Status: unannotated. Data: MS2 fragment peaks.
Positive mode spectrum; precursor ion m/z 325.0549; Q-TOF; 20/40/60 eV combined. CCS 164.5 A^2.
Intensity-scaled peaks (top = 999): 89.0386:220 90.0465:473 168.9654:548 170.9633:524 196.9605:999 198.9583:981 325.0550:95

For [M+H]+ the neutral molecule weighs 325.0549 - 1.0073 = 324.0476.
The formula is C14H17BrN2O2 (+0.9 ppm, RDBE 7).
Proposed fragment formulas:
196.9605 C8H6BrO+, loss of C6H12N2O
168.9654 C7H6Br+, loss of C7H12N2O2
90.0465 C7H6+, loss of C7H12BrN2O2
89.0386 C7H5+, loss of C7H13BrN2O2
Substructures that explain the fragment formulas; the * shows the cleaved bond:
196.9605 *C(=O)c1cccc(Br)c1C
168.9654 *c1cccc(Br)c1C
90.0465 *c1cccc(*)c1C
89.0386 *c1cccc(*)c1C
Confirmed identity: 3-bromo-N,2-dimethyl-N-(1-methyl-2-oxopyrrolidin-3-yl)benzamide, C14H17BrN2O2, Cc1c(Br)cccc1C(=O)N(C)C1CCN(C)C1=O
